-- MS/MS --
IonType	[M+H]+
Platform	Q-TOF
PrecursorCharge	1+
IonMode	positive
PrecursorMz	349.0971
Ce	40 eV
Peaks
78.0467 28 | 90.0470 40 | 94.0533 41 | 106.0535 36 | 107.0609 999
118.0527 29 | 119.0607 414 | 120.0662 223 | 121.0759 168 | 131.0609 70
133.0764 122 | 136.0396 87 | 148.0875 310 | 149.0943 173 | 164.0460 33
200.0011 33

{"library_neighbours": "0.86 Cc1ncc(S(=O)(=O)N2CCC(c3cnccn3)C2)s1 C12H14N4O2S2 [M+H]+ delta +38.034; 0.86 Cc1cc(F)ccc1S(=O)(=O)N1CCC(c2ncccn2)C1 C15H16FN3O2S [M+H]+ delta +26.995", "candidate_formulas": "C15H16N4O4S (+1.7 ppm), C13H19ClFN4O2P (-5.7 ppm), C12H26ClO5PS (-8.3 ppm); 107 CHNOPSFCl formulas within 10 ppm", "formula": "C15H16N4O4S", "smiles": "Cc1ccc([N+](=O)[O-])cc1S(=O)(=O)N1CCC(c2cnccn2)C1"}
